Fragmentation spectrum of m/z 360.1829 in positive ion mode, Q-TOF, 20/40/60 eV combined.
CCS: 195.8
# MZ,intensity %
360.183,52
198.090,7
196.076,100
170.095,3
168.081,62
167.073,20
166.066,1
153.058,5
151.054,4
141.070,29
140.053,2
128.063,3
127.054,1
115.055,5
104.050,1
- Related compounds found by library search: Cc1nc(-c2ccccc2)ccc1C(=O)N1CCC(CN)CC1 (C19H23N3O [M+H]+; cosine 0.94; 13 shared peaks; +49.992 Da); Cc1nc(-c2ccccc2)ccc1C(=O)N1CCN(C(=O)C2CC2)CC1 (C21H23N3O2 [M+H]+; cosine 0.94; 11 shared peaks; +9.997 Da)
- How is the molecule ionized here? [M+H]+
- Possible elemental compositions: C11H30N5O4PS (0.0 ppm), C21H21N5O (+2.8 ppm), C17H26FNO6 (+3.4 ppm), C20H25NO5 (+6.5 ppm), C18H31ClNO2P (-6.9 ppm); 49 CHNOPSFCl formulas within 10 ppm
- Best-fit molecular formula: C21H21N5O
- What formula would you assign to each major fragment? 196.076 C13H10NO+, 168.081 C12H10N+, 167.073 C12H9N+, 153.058 C11H7N+, 151.054 C12H7+
- Present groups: amide; benzene ring; pyridine; piperazine; pyrimidine
- SMILES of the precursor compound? c1(-c2ccccc2)ccc(C(=O)N2CCN(c3ncccn3)CC2)c(C)n1
